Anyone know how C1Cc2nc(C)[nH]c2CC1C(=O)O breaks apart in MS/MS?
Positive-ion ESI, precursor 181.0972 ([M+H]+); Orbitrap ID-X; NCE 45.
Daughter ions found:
[
MZ 67.054 INT 39
MZ 79.054 INT 13
MZ 81.044 INT 5
MZ 94.065 INT 100
MZ 95.073 INT 9
MZ 109.076 INT 88
MZ 112.075 INT 5
MZ 133.076 INT 6
MZ 135.091 INT 89
MZ 140.070 INT 5
MZ 181.097 INT 52
]
